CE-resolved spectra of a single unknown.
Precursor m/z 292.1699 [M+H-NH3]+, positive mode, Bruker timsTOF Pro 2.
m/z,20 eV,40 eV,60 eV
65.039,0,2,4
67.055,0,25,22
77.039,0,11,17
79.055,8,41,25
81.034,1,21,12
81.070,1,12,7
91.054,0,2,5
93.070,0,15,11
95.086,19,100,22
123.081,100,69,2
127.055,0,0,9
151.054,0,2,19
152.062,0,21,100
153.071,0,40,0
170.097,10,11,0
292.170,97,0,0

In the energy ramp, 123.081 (C8H11O+) starts as the base peak and 152.062 (C12H8+) ends as it.
Assign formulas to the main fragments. 170.097 C12H12N+; 153.071 C12H9+; 152.062 C12H8+; 151.054 C12H7+; 123.081 C8H11O+; 95.086 C7H11+; 93.070 C7H9+; 81.070 C6H9+. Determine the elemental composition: C20H24N2O. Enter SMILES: NCC(NC(=O)C1C2CCCCC21)c1ccc2ccccc2c1. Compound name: (1R,6S,7R)-N-[2-amino-1-(naphthalen-2-yl)ethyl]bicyclo[4.1.0]heptane-7-carboxamide.
